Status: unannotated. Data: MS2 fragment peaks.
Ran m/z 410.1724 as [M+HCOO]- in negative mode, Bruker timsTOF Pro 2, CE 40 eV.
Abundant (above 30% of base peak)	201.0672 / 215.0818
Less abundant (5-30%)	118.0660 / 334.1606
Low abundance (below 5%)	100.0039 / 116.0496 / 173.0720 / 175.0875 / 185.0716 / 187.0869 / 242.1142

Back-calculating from [M+HCOO]-, 410.1724 - 44.9982 yields a neutral mass of 365.1742 Da.
Accurate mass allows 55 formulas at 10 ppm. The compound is C21H23N3O3 (+0.7 ppm, 12 rings plus double bonds).
Sub-formulas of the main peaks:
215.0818 C12H11N2O2-, loss of C10H13NO3
201.0672 C11H9N2O2-, loss of C11H15NO3
175.0875 C10H11N2O-, loss of C12H13NO4
118.0660 C8H8N-, loss of C14H16N2O5
116.0496 C8H6N-, loss of C14H18N2O5
These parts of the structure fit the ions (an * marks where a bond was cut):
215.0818 *C(=O)CNC(=O)N1CCc2ccccc2C1
201.0672 *C(=O)NCC(=O)N1CC(*)c2ccccc21
175.0875 *NC(=O)N1CCc2ccccc2C1
118.0660 *C1CN(*)c2ccccc21
We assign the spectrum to N-{2-[3-(hydroxymethyl)-2,3-dihydro-1H-indol-1-yl]-2-oxoethyl}-1,2,3,4-tetrahydroisoquinoline-2-carboxamide, formula C21H23N3O3, SMILES O=C(NCC(=O)N1CC(CO)c2ccccc21)N1CCc2ccccc2C1.
